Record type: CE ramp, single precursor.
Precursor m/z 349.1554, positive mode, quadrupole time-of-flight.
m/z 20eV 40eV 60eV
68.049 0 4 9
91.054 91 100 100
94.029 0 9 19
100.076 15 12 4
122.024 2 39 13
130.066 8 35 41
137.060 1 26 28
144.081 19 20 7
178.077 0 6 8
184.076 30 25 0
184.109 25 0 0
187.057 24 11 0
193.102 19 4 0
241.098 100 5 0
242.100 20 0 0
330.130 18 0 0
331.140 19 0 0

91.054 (C7H7+) becomes the base peak at high energy, while 241.098 (C14H13N2O2+) holds that role at low energy.
Adduct	[M+H]+
Fragments	241.098 C14H13N2O2+; 193.102 C15H13+; 130.066 C9H8N+; 122.024 C6H4NO2+; 94.029 C5H4NO+; 91.054 C7H7+
Formula	C21H20N2O3
Smiles	O=C(NCc1cccc(COCc2ccccc2)c1)c1cc[nH]c(=O)c1
